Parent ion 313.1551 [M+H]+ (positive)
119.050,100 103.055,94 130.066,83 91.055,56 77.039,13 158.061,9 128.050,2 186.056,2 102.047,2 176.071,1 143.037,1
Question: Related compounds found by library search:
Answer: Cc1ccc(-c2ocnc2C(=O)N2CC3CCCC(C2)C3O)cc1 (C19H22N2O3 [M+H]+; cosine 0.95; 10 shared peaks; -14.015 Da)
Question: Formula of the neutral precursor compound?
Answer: C18H20N2O3
Question: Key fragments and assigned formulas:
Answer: 158.061 C10H8NO+; 130.066 C9H8N+; 119.050 C8H7O+; 91.055 C7H7+; 77.039 C6H5+
Question: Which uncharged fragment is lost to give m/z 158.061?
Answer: C8H13NO2
Question: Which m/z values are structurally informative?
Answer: 77.039 = phenyl
Question: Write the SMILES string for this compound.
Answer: Cc1ccc(-c2ocnc2C(=O)N2CCC3(CCOC3)C2)cc1
Question: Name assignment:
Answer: 7-[5-(4-methylphenyl)-1,3-oxazole-4-carbonyl]-2-oxa-7-azaspiro[4.4]nonane
Question: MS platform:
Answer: Bruker timsTOF Pro 2
Question: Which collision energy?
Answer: 60 eV
Question: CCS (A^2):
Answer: 172.1
